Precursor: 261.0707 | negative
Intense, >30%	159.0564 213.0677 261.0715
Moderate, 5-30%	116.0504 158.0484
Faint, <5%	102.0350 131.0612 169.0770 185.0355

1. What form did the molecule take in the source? [M-H]-
2. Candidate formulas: C13H14N2O2S (+1.4 ppm), C11H16FO4P (+3.6 ppm), C10H18ClF3S (+3.8 ppm), C8H9F3N6O (-3.9 ppm); 32 CHNOPSFCl formulas within 10 ppm
3. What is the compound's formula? C13H14N2O2S
4. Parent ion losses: CH4S (methanethiol) to 213.0677
5. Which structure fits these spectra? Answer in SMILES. CSCCC(=O)Nc1nc(-c2ccccc2)co1
6. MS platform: Bruker timsTOF Pro 2
7. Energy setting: 20/40/60 eV combined
8. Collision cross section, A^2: 165.2
